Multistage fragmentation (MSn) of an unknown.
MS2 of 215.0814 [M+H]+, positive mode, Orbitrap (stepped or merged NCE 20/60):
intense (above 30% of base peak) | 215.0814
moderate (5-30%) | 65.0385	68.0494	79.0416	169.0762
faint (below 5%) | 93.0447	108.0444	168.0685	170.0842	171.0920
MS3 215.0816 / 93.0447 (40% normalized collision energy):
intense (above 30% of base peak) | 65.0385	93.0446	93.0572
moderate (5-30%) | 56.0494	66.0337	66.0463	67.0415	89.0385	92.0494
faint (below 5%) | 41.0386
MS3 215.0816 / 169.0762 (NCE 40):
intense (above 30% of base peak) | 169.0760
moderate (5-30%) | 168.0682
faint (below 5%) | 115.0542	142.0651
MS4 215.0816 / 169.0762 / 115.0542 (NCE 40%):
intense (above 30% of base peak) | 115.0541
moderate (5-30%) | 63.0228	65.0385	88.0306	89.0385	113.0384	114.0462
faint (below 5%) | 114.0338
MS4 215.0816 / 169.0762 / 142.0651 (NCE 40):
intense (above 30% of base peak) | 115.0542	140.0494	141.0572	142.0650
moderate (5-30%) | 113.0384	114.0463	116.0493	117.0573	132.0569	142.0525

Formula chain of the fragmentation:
C12H11N2O2+, minus C7H6O2 gives C5H5N2+
C12H11N2O2+, minus CH2O2 gives C11H9N2+, minus C2H2N2 gives C9H7+
C12H11N2O2+, minus CH2O2 gives C11H9N2+, minus CHN gives C10H8N+
Formula: C12H10N2O2
Smiles: O=C(O)c1ccc(Nc2cccnc2)cc1
